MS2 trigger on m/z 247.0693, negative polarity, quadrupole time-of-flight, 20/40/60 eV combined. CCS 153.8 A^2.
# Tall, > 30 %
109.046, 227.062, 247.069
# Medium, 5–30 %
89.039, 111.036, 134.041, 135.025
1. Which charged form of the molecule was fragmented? [M-H]-
2. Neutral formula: C13H10F2N2O
3. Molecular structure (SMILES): O=C(Cc1cccc(F)c1)Nc1ccncc1F
